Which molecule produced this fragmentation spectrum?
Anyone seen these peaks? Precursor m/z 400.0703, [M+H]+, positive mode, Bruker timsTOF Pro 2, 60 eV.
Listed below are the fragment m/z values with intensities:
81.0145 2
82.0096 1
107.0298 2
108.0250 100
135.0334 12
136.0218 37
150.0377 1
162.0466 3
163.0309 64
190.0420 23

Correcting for [M+H]+, the parent compound comes out at 400.0703 - 1.0073 = 399.0630 Da.
Elemental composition C18H14FN5OS2 (+1.6 ppm, RDBE 14), picked from 207 formulas within 10 ppm.
Peak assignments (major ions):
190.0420 C9H5FN3O+, loss of C9H10N2S2
108.0250 C6H3FN+, loss of C12H12N4OS2
Final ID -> Cc1ccc(-c2nc(NC(=O)c3ccc(-n4cncn4)c(F)c3)sc2C)s1 | C18H14FN5OS2
